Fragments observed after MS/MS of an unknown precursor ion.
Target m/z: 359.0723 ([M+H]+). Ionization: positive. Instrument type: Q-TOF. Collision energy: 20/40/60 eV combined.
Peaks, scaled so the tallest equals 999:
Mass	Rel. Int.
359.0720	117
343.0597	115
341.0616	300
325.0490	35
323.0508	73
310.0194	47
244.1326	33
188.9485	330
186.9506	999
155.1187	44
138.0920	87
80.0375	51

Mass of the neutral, [M+H]+ basis: 359.0723 - 1.0073 = 358.0650 Da
Elemental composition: C13H19BrN4O3, +2.7 ppm, RDBE 6.
Peak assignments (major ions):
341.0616 C13H18BrN4O2+, loss of water (H2O)
323.0508 C13H16BrN4O+, loss of two waters (H4O2)
310.0194 C12H13BrN3O2+, loss of CH7NO
186.9506 C5H4BrN2O+, loss of C8H16N2O2
155.1187 C8H15N2O+, loss of C5H5BrN2O2
138.0920 C8H12NO+, loss of C5H8BrN3O2
80.0375 C4H4N2+, loss of C9H16BrN2O3
Give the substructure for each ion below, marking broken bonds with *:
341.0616 *C1(CC(=O)NC)CCCN(C(=O)c2nn(C)cc2Br)C1
310.0194 *C(=O)CC1(*)CCCN(C(=O)c2nn(C)cc2Br)C1
186.9506 *C(=O)c1nn(C)cc1Br
155.1187 *N1CCCC(*)(CC(=O)NC)C1
Match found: C13H19BrN4O3 / C1CN(C(=O)c2nn(C)cc2Br)CC(O)(CC(=O)NC)C1
